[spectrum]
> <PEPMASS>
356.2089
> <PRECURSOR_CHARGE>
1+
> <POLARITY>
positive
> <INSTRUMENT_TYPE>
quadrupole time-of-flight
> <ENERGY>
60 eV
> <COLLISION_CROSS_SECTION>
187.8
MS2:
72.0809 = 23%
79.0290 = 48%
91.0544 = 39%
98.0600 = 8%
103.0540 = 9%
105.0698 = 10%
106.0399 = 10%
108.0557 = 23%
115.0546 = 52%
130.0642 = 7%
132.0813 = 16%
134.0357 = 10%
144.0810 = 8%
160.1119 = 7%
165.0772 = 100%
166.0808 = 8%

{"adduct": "[M+H]+", "formula": "C19H25N5O2", "smiles": "CCN1CCOC(CNc2ccc(C(=O)NC)nn2)C1c1ccccc1"}
